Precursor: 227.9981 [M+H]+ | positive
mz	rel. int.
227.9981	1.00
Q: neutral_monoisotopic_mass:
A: 226.9905
Q: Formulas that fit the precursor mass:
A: C10H7Cl2NO (+1.6 ppm), C5H6FNO6S (+3.7 ppm), C7H6N3O2PS (-4.5 ppm), C8H3ClFN3O2 (+4.6 ppm); 9 CHNOPSFCl formulas within 5 ppm
Q: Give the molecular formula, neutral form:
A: C10H7Cl2NO
Q: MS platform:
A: Orbitrap ID-X
Q: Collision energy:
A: NCE 20%
